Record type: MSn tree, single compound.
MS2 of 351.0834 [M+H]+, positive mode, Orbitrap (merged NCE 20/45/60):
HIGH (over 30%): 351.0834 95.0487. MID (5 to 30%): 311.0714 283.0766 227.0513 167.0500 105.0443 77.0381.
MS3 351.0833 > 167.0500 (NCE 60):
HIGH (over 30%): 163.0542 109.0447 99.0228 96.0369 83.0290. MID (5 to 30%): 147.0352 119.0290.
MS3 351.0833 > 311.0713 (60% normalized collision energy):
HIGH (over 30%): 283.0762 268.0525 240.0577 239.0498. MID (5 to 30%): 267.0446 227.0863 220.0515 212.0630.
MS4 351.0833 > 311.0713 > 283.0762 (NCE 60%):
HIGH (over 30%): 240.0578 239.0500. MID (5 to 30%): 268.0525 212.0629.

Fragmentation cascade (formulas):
C18H14F3O4+ -(F2H2)-> C18H12FO4+ -(CO)-> C17H12FO3+
1. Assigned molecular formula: C18H13F3O4
2. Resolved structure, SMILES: c1c(OC)cc(C)c2c(=O)c(Oc3ccccc3)c(C(F)(F)F)oc12
